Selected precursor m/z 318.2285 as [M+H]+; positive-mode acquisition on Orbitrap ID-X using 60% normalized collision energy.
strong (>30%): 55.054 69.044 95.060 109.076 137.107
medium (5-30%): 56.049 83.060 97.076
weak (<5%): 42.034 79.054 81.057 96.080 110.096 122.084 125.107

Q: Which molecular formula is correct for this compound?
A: C17H27N5O
Q: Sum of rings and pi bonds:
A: 7
Q: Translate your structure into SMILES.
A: CC(C)c1cnn(C)c1CNC1CC(Cn2ccnc2)CC1O
